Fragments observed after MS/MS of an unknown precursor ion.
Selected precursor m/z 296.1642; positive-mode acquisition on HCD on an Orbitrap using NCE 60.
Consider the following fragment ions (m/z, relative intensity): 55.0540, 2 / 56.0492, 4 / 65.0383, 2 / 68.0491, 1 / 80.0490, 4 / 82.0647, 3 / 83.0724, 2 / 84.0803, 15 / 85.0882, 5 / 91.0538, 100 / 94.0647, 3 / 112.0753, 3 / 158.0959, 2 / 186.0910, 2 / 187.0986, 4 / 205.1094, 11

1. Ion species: [M+H]+
2. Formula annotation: C19H21NO2
3. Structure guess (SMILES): O=C(c1ccc(OCc2ccccc2)cc1)C1CCNCC1
